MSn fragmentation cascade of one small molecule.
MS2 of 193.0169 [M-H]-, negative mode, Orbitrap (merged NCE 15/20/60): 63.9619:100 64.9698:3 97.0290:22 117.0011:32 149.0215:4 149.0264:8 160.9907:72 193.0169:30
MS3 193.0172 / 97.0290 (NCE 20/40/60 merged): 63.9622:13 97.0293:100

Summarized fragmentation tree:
C6H9O5S-, minus CH4O3S gives C5H5O2-
Formula	C6H10O5S
Smiles	O(C)C1(C(=O)O)CCS(=O)(=O)C1
